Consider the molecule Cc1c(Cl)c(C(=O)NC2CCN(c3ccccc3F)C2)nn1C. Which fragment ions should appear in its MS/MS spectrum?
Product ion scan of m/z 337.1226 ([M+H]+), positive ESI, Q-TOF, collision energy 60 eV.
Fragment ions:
strong (>30%): 157.017 122.041
medium (5-30%): 164.088 162.072 124.057 95.030 87.995
weak (<5%): 102.034
